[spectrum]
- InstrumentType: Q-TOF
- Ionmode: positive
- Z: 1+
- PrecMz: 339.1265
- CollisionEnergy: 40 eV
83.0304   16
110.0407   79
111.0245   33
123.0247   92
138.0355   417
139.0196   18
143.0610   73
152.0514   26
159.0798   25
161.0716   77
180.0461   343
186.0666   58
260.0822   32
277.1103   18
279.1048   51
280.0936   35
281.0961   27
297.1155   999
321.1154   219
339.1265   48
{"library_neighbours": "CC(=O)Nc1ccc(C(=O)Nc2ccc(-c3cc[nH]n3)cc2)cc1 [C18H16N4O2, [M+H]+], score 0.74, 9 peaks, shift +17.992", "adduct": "[M+H]+", "formula": "C18H15FN4O2", "neutral_losses": "C2H2O (ketene) to 297.1155", "smiles": "CC(=O)Nc1ccc(F)c(C(=O)Nc2cccc(-c3ncc[nH]3)c2)c1"}
